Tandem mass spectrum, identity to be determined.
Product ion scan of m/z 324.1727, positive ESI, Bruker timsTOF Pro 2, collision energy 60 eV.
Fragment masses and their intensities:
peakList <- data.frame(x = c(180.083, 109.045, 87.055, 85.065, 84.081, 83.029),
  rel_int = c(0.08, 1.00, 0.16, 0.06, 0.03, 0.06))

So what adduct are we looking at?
[M+H]+
Assigned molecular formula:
C16H22FN3O3
What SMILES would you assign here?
C(CNC(=O)NCC1CCCO1)NC(=O)Cc1ccc(F)cc1
Identity:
2-(4-fluorophenyl)-N-[2-({[(oxolan-2-yl)methyl]carbamoyl}amino)ethyl]acetamide
